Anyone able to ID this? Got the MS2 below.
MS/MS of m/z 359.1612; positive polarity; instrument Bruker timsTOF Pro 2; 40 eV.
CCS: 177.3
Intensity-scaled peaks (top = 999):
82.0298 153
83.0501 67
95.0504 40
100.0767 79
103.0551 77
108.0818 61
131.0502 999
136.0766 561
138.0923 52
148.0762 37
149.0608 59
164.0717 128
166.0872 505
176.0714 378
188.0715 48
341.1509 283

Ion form [M+H]+; neutral M computed as 359.1612 - 1.0073 = 358.1539.
Only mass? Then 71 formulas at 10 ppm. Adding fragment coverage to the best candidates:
C16H23FN2O6 -0.3 ppm, 99%
C12H22N8O3S +1.0 ppm, 100%
C19H22N2O5 +2.9 ppm, 100%
C17H24F2N2O2S +3.5 ppm, 100%
Result: C19H22N2O5 (+2.9 ppm, RDBE 10). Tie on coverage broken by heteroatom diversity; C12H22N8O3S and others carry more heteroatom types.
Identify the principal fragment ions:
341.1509 C19H21N2O4+, loss of water (H2O)
176.0714 C10H10NO2+, loss of C9H13NO3
166.0872 C9H12NO2+, loss of C10H11NO3
136.0766 C8H10NO+, loss of C11H13NO4
131.0502 C9H7O+, loss of C10H16N2O4
Candidate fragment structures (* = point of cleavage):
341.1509 *C(=O)c1ccc(CCC(=O)NC2(c3cc(C)no3)CCOCC2)cc1
176.0714 *NC(=O)CCc1ccc(C(*)=O)cc1
166.0872 *C1(c2cc(C)no2)CCOCC1
All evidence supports C19H22N2O5 with the connectivity Cc1cc(C2(NC(=O)CCc3ccc(C(=O)O)cc3)CCOCC2)on1.
